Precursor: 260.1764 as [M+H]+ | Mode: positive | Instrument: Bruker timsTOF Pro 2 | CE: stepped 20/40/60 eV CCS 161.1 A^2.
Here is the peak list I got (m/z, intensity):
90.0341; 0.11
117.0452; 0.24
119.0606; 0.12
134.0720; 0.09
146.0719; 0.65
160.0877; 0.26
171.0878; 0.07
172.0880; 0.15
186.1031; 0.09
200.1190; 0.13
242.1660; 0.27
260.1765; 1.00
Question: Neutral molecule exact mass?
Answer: 259.1685
Question: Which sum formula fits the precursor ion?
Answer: C15H22N3O+
Question: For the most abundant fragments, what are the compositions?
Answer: 242.1660 C15H20N3+, 160.0877 C9H10N3+, 146.0719 C8H8N3+
Question: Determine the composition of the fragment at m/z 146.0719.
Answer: C8H8N3+
Question: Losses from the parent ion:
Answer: H2O (water) to 242.1660
Question: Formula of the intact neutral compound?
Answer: C15H21N3O
Question: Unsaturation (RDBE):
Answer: 7
Question: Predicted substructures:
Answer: alcohol; aniline nitrogen; nitrile; pyridine; pyrrolidine
Question: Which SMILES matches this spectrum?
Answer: Cc1ccnc(N2CCC(CO)(C(C)C)C2)c1C#N
